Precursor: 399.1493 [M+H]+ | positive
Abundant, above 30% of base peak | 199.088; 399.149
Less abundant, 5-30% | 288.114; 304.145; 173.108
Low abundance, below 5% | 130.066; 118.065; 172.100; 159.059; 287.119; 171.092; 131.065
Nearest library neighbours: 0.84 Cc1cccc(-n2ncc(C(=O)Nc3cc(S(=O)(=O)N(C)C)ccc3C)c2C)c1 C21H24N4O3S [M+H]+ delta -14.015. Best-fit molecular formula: C20H22N4O3S. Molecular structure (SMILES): CNS(=O)(=O)c1cc(NC(=O)c2c(C)nn(-c3ccccc3)c2C)ccc1C. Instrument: Bruker timsTOF Pro 2. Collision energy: stepped 20/40/60 eV. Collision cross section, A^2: 189.0.
